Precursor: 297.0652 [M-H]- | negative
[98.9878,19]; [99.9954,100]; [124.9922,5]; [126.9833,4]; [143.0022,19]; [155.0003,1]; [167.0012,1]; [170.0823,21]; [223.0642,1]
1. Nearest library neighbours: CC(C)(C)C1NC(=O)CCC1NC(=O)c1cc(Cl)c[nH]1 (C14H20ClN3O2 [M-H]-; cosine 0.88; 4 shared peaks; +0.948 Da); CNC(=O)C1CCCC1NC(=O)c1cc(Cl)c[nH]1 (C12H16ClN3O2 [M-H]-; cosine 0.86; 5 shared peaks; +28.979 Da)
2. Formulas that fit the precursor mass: C13H15ClN2O4 (+1.5 ppm), C14H11ClN6 (-3.0 ppm), C12H15F4O2P (-7.1 ppm); 52 CHNOPSFCl formulas within 10 ppm
3. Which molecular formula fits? C13H15ClN2O4
4. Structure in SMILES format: Clc1c[nH]c(C(=O)N2CC3COCCC3(C(=O)O)C2)c1
5. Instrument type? Bruker timsTOF Pro 2
6. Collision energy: 60 eV
7. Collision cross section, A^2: 164.6
